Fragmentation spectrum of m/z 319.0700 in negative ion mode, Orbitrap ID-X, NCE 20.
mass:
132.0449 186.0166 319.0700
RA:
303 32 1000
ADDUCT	[M-H]-
NEUTRAL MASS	320.0773
FORMULA	C16H11F3N2O2
SMILES	Cc1ccc2oc(C(=O)Nc3ccc(C(F)(F)F)cc3)cc2n1
